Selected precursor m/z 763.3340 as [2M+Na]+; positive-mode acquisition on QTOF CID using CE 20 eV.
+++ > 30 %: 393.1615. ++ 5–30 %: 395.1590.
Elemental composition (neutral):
C21H26N2O2S
